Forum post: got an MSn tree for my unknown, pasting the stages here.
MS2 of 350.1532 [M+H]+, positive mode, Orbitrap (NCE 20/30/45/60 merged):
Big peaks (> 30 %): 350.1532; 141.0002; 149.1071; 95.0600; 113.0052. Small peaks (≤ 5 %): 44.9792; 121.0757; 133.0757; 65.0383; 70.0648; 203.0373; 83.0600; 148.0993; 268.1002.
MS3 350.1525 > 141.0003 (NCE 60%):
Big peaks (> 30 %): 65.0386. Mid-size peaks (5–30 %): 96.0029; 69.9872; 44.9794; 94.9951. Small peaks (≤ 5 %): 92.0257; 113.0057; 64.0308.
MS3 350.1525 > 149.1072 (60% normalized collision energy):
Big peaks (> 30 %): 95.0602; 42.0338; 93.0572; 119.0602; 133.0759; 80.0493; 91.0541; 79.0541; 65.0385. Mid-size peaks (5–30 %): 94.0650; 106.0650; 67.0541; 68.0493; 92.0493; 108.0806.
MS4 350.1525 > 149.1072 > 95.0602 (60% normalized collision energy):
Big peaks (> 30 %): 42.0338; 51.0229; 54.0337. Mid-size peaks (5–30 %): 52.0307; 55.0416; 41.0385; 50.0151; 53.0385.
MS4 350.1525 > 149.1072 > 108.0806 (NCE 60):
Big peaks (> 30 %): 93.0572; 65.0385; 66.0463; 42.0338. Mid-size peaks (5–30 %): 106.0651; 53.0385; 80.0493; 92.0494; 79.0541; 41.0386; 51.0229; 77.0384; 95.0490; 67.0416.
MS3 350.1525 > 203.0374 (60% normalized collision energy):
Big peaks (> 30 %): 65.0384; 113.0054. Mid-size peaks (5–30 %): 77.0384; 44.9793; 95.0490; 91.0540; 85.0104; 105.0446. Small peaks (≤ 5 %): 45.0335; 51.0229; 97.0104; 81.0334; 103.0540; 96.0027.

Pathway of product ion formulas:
C17H24N3O3S+ -(C11H19N3O)-> C6H5O2S+
C17H24N3O3S+ -(C8H11NO3S)-> C9H13N2+ -(C4H6)-> C5H7N2+
C17H24N3O3S+ -(C8H11NO3S)-> C9H13N2+ -(C2H3N)-> C7H10N+
Question: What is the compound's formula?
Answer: C17H23N3O3S
Question: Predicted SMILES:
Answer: CCOc1ccccc1S(=O)(=O)N1CCCC(c2cnn(C)c2)C1
